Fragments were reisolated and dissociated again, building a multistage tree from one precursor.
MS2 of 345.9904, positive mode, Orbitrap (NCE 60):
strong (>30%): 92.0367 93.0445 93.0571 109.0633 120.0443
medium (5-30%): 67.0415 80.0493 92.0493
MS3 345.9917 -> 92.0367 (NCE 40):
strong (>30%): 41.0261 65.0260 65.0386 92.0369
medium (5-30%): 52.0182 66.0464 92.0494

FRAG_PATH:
C13H11Cl3N3O2+ -(C8H7Cl3NO2)-> C5H4N2+
1. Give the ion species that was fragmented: [M+H]+
2. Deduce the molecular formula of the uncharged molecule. C13H10Cl3N3O2
3. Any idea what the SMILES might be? O=C(COc1c(Cl)cc(Cl)cc1Cl)NN=Cc1ccc[nH]1
